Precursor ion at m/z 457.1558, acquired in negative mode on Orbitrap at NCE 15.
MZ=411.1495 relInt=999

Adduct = [M+HCOO]-
Candidate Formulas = C21H24N4O3S (+1.7 ppm), C19H26F2N4S2 (+2.2 ppm), C17H24N4O8 (-4.4 ppm); 81 CHNOPSFCl formulas within 5 ppm
Formula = C21H24N4O3S
Neutral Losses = CH2O2 (formic acid from the adduct) to 411.1495
Name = 1-[(1-ETHYL-1H-IMIDAZOL-4-YL)SULFONYL]-N-(NAPHTHALEN-1-YL)PIPERIDINE-4-CARBOXAMIDE
Smiles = CCn1cnc(S(=O)(=O)N2CCC(C(=O)Nc3cccc4ccccc34)CC2)c1
